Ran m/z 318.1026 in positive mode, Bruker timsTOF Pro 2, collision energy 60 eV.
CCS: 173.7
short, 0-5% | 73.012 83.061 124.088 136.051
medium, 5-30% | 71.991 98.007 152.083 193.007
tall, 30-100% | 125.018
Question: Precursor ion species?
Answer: [M+H]+
Question: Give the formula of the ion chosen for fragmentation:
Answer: C14H16N5O2S+
Question: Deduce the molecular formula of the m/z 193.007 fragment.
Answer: C8H5N2O2S+
Question: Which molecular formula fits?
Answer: C14H15N5O2S
Question: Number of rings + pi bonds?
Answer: 10
Question: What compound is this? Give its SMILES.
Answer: Cc1cn2c(=O)c(C(=O)Nc3c(C)c(C)nn3C)cnc2s1
